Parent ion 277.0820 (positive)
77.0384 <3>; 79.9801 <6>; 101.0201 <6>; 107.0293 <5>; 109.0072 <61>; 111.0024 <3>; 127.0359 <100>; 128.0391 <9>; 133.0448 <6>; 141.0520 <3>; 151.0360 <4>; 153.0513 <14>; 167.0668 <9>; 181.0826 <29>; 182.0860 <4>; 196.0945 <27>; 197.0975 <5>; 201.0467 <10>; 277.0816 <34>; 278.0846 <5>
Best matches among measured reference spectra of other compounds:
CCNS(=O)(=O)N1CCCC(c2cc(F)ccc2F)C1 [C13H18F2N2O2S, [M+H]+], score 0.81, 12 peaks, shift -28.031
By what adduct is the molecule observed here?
[M+H]+
Molecular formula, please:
C11H14F2N2O2S
Proposed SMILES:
NS(=O)(=O)N1CCCC(c2cc(F)ccc2F)C1
Instrument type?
Bruker timsTOF Pro 2
Energy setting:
20/40/60 eV combined
CCS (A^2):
160.1
